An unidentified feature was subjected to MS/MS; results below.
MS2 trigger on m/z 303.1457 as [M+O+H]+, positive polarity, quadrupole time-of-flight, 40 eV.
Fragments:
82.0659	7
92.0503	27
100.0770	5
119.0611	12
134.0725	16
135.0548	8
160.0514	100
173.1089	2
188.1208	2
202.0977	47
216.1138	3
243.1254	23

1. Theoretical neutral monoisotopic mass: 286.1430
2. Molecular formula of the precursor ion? C15H19N4O3+
3. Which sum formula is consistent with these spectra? C15H18N4O2
4. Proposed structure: CC(=O)N1CCC(C)(c2nc(-c3ccc(C)nc3)no2)C1
